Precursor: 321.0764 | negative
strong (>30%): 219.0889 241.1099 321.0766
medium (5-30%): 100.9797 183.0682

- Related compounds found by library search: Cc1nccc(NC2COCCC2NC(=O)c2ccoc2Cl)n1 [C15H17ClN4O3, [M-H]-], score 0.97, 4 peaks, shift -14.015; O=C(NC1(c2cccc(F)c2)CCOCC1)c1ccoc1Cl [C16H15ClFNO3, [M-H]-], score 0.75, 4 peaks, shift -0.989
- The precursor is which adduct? [M-H]-
- Provide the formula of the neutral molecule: C14H15ClN4O3
- Label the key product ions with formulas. 241.1099 C13H13N4O-, 219.0889 C10H11N4O2-, 183.0682 C10H7N4-
- Structure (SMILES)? O=C(NC1CCOCC1Nc1ccncn1)c1ccoc1Cl
- Instrument: Bruker timsTOF Pro 2
- CE: 20 eV
- Collision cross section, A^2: 171.8
